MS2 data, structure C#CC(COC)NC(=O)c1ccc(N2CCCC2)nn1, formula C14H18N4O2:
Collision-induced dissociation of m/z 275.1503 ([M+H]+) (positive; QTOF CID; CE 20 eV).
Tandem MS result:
strong (>30%): 275.151 [C14H19N4O2+] 176.083 [C9H10N3O+] 230.117
medium (5-30%): 243.125 [C13H15N4O+]
weak (<5%): 148.077 175.099 [C9H11N4+]
CCS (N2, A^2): 171.9
